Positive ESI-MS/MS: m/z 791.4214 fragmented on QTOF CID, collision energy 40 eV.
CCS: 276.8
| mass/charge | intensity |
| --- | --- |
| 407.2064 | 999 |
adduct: [2M+Na]+
formula: C21H28N4O3
fragments: 407.2064 C21H28N4NaO3+
